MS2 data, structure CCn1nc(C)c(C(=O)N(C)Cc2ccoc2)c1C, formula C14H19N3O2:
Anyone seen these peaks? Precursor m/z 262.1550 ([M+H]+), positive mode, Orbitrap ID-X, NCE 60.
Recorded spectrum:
42.0337: 2
53.0384: 24
54.0336: 2
81.0332: 100
95.0601: 5
122.0473: 6
123.0551: 36
124.0993: 3
151.0866: 10
